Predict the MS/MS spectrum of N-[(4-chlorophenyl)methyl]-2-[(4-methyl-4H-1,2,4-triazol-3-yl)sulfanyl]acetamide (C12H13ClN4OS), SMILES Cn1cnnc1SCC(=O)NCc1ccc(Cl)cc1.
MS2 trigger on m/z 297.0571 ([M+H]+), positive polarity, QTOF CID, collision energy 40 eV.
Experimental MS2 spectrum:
84.0557 (4) = C3H6N3+
89.0382 (4) = C7H5+
125.0156 (100) = C7H6Cl+
128.0280 (44) = C4H6N3S+
156.0232 (33) = C5H6N3OS+
